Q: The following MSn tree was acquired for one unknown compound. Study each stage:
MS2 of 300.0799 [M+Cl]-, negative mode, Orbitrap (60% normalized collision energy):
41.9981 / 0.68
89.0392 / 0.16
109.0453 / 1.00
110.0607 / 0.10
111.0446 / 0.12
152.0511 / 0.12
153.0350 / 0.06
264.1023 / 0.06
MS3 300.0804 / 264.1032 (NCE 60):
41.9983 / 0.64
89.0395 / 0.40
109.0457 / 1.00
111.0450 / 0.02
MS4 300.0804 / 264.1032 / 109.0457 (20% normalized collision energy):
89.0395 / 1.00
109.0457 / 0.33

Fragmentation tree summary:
C14H16ClFNO3-, minus ClH gives C14H15FNO3-, minus C7H9NO3 gives C7H6F-
Q: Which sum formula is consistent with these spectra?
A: C14H16FNO3
Q: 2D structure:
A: Cc1ccc(F)cc1C(=O)NC1CCC(C(=O)O)C1
